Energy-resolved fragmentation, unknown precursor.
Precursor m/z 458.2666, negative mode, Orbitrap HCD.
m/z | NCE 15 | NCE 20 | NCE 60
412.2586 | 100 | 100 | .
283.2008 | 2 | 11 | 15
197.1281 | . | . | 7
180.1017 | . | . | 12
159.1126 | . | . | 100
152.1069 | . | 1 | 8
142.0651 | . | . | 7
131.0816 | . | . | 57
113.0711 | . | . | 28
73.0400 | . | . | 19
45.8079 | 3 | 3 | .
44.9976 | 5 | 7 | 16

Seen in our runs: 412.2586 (C24H34N3O3-) tops the low-energy scan, 159.1126 (C7H15N2O2-) tops the high-energy scan.
1. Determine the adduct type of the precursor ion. [M+HCOO]-
2. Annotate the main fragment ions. 412.2586 C24H34N3O3-; 283.2008 C15H27N2O3-; 180.1017 C10H14NO2-; 159.1126 C7H15N2O2-
3. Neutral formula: C24H35N3O3
4. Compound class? Organic acids and derivatives > Carboxylic acids and derivatives > Amino acids, peptides, and analogues
5. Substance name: N-(3-ETHOXYPROPYL)-3-(1H-INDOL-3-YL)-2-[(4-METHYLCYCLOHEXYL)FORMAMIDO]PROPANAMIDE
6. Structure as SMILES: c1cccc2c(CC(NC(=O)C3CCC(C)CC3)C(=O)NCCCOCC)c[nH]c12
